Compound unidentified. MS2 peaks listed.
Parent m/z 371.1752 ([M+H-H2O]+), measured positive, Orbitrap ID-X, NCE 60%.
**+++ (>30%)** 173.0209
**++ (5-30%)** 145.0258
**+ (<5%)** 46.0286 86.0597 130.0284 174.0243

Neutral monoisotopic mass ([M+H-H2O]+): 371.1752 + 17.0033 = 388.1785 Da
Elemental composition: C17H24BF3N2O4, +0.9 ppm, RDBE 6.
Fragment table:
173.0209 C8H4F3O+, loss of C9H19BN2O2
145.0258 C7H4F3+, loss of C10H19BN2O3
Spectrum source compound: CC(C)CC(NC(=O)C(C)(C)NC(=O)c1ccccc1C(F)(F)F)B(O)O, C17H24BF3N2O4.
Stereo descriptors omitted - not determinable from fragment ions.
